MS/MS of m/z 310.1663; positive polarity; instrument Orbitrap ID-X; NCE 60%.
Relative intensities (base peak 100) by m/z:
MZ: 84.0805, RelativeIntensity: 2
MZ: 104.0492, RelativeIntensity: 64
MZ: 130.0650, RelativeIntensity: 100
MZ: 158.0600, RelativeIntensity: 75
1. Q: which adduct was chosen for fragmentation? [M+H]+
2. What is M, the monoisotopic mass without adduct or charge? 309.1590
3. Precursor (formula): C17H20N5O+
4. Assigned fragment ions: 158.0600 C10H8NO+; 130.0650 C9H8N+
5. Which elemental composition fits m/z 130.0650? C9H8N+
6. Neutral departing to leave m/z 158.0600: C7H12N4
7. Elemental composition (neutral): C17H19N5O
8. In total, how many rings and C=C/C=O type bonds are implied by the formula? 11
9. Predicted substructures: tertiary amine; benzene ring; piperidine
10. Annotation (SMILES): c1ccc(-c2ncc(CN3CCCC(n4cncn4)C3)o2)cc1
